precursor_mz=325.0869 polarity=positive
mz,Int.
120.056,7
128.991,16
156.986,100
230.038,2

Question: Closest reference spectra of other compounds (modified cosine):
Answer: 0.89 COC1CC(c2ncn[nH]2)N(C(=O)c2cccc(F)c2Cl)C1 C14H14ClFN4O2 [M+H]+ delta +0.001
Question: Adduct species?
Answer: [M+H]+
Question: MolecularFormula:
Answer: C14H14ClFN4O2
Question: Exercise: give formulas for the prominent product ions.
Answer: 156.986 C7H3ClFO+, 128.991 C6H3ClF+
Question: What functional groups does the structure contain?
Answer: amide, methoxy, benzene ring, pyrrolidine, aryl fluoride, aryl chloride
Question: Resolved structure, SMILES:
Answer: COC1CC(c2ncn[nH]2)N(C(=O)c2cc(F)cc(Cl)c2)C1
Question: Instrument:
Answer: Bruker timsTOF Pro 2
Question: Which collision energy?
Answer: 40 eV
Question: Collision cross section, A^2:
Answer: 173.1
